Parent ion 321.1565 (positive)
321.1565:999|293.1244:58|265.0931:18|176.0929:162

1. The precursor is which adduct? [M+H]+
2. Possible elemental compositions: C16H16N8 (-1.8 ppm), C15H20N4O4 (+2.4 ppm), C9H22F2N4O6 (-4.7 ppm); 15 CHNOPSFCl formulas within 5 ppm
3. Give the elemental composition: C16H16N8
4. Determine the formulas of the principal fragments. 293.1244 C14H13N8+; 176.0929 C8H10N5+
5. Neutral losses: C2H4 (ethylene) to 293.1244
6. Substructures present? nitrile, pyridine, piperazine, imidazole, pyrimidine
7. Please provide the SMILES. Cn1cnc2c(N3CCN(c4cnccc4C#N)CC3)ncnc21
8. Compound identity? 3-[4-(9-methyl-9H-purin-6-yl)piperazin-1-yl]pyridine-4-carbonitrile
9. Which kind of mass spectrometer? Orbitrap ID-X
10. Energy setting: NCE 20
